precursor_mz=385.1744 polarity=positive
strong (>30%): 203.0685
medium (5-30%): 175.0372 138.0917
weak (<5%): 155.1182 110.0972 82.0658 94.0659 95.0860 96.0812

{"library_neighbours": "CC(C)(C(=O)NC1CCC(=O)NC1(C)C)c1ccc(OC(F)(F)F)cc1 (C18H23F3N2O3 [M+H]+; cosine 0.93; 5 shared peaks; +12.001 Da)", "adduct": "[M+H]+", "formula": "C19H23F3N2O3", "smiles": "CC(C)(C(=O)NC1CCC(=O)NC12CCC2)c1ccc(OC(F)(F)F)cc1", "instrument": "Bruker timsTOF Pro 2", "collision_energy": "40 eV", "ccs": "186.1"}
